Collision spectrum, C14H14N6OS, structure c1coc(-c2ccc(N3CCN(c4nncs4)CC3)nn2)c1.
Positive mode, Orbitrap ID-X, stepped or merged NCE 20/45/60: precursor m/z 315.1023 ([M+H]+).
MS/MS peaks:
peaks <- data.frame(mz = c(42.034, 107.060, 118.052, 128.027, 133.076, 145.039, 154.043, 160.087, 188.082, 214.097, 315.102),
  intensity = c(23, 22, 22, 159, 59, 41, 65, 52, 595, 237, 1000),
  ann = c("C2H4N+", NA, "C7H6N2+", "C4H6N3S+", "C8H9N2+", "C8H5N2O+", "C6H8N3S+", "C9H10N3+", "C10H10N3O+", "C12H12N3O+", "C14H15N6OS+"))
